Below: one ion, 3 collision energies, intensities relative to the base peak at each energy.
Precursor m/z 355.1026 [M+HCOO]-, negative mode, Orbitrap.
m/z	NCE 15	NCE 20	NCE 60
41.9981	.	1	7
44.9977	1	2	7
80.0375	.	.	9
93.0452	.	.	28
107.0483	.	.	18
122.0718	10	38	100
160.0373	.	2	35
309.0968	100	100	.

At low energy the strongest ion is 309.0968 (C14H12F3N4O-), but at high energy 122.0718 (C6H8N3-) outgrows it.
Q: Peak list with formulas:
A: 309.0968 C14H12F3N4O-; 160.0373 C7H5F3N-; 122.0718 C6H8N3-; 107.0483 C5H5N3-; 93.0452 C5H5N2-
Q: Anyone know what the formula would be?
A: C14H13F3N4O
Q: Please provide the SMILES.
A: O=C(Nc1ccccc1C(F)(F)F)N1CCc2nc[nH]c2C1
Q: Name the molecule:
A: N-[2-(TRIFLUOROMETHYL)PHENYL]-1H,4H,5H,6H,7H-IMIDAZO[4,5-C]PYRIDINE-5-CARBOXAMIDE
